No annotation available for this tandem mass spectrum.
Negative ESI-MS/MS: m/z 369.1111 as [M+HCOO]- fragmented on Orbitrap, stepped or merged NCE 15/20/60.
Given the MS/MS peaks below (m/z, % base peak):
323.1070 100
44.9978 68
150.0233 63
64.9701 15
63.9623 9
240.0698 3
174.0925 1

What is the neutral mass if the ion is [M+HCOO]-? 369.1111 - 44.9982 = 324.1129 Da.
formula_candidates=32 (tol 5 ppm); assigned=C15H20N2O4S; error=-4.6 ppm; rdbe=7
Breaking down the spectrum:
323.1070 C15H19N2O4S-, loss of formic acid from the adduct (CH2O2)
150.0233 C4H8NO3S-, loss of C12H13NO3
64.9701 HO2S-, loss of C16H20N2O4
63.9623 O2S-, loss of C16H21N2O4
Fragmentation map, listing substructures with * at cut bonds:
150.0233 *S(=O)(=O)N1CCOCC1
The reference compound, C1CN(S(=O)(=O)c2ccc(C)c(C(=O)NC3CC3)c2)CCO1, has the formula C15H20N2O4S.
